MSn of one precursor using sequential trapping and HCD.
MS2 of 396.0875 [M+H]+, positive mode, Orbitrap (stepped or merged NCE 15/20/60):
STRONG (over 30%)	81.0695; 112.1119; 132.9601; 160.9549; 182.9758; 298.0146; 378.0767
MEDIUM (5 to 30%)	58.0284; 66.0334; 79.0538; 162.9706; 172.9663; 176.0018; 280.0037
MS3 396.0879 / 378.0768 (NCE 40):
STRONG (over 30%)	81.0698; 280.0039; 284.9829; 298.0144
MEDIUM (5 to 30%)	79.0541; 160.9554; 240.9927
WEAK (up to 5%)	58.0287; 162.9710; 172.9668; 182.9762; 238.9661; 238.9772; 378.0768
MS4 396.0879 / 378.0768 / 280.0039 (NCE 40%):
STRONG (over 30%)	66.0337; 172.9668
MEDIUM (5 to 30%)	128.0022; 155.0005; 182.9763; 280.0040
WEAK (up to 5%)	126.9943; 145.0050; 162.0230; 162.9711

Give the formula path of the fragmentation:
C18H20Cl2N3O3+, minus H2O gives C18H18Cl2N3O2+, minus C6H10O gives C12H8Cl2N3O+
MolecularFormula: C18H19Cl2N3O3
Write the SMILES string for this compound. CN(CC1(O)CCCC1)C(=O)c1ccc(Oc2cccc(Cl)c2Cl)nn1
